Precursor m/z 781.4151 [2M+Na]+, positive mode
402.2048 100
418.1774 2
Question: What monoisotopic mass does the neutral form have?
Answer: 379.2147
Question: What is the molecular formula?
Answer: C24H29NO3
Question: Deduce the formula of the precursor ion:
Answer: C48H58N2NaO6+
Question: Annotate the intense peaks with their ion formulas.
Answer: 402.2048 C24H29NNaO3+
Question: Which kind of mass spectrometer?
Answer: Bruker timsTOF Pro 2
Question: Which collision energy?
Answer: 20 eV
Question: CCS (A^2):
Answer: 274.8
